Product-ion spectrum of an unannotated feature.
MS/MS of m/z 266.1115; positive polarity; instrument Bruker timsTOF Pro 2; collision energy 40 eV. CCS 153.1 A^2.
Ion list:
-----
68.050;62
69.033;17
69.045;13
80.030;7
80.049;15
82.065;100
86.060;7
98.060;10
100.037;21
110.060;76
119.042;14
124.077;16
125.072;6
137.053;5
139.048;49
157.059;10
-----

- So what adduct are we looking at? [M+H]+
- Identify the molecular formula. C10H14F3N3O2
- Output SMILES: Cc1noc(C)c1CN(C)C(=O)NCC(F)(F)F
